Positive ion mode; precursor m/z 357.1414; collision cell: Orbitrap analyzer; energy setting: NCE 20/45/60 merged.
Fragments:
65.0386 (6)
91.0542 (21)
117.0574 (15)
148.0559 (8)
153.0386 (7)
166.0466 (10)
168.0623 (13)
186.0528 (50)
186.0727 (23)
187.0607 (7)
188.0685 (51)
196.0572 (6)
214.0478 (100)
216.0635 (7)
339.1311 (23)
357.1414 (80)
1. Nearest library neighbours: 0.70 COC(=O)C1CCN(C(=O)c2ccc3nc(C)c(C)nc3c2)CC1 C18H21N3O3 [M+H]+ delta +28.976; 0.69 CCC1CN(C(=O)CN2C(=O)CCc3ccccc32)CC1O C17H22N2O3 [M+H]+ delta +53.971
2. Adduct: [M+H]+
3. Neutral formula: C17H19F3N2O3
4. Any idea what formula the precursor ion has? C17H20F3N2O3+
5. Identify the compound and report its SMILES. C1(CC(=O)O)CCCN(C(=O)c2cc(C3CC3)nc(C(F)(F)F)c2)C1
